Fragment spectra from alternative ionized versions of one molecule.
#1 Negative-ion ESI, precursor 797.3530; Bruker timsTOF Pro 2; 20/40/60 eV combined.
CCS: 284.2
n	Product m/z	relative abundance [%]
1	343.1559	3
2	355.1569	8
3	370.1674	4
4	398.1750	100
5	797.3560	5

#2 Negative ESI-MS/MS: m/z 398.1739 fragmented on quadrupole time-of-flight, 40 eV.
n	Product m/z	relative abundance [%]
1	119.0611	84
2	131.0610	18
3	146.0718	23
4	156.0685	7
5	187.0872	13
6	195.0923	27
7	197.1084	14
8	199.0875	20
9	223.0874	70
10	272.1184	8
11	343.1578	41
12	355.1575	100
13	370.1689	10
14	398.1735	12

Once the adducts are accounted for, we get 399.1801 from 797.3530 as [2M-H]-; 399.1812 from 398.1739 as [M-H]-.
formula	C22H21N7O
fragments	from the [M-H]- precursor, 223.0874 C14H11N2O-; 199.0875 C12H11N2O-; 195.0923 C13H11N2-; 146.0718 C8H8N3-; 119.0611 C7H7N2-
smiles	O=C(Nc1ccc(Cc2nnn[nH]2)cc1)C1CCn2c(cnc2-c2ccccc2)C1
